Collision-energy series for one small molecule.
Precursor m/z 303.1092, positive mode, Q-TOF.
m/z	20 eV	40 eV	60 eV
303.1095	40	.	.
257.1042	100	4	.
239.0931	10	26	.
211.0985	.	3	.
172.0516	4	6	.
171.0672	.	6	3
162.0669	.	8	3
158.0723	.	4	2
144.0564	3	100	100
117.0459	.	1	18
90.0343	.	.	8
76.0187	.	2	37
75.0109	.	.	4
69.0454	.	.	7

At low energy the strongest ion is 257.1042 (C13H13N4O2+), but at high energy 144.0564 (C8H6N3+) outgrows it.
1. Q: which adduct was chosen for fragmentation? [M+H]+
2. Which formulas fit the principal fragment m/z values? 257.1042 C13H13N4O2+, 239.0931 C13H11N4O+, 144.0564 C8H6N3+, 117.0459 C7H5N2+, 76.0187 C5H2N+
3. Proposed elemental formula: C14H14N4O4
4. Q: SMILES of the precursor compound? O=C(NC1CCOC1C(=O)O)c1cc(-n2cccn2)ccn1
